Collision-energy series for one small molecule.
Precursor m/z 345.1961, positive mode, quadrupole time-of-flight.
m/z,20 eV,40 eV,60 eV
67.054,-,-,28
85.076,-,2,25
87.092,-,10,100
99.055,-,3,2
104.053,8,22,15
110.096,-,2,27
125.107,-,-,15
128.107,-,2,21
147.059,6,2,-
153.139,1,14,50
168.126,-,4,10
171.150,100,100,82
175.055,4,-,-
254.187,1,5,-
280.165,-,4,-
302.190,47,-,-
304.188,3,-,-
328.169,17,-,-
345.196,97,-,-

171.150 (C9H19N2O+) dominates at low energy and 87.092 (C4H11N2+) at high energy.
Adduct: [M+H]+
Fragments: 328.169 C15H26N3O3S+, 302.190 C14H28N3O2S+, 171.150 C9H19N2O+, 153.139 C9H17N2+, 128.107 C7H14NO+, 125.107 C7H13N2+, 110.096 C7H12N+, 104.053 C4H10NS+
Formula: C15H28N4O3S
Smiles: CSCCC(NC(N)=O)C(=O)N1CCN(C2CCCC2O)CC1
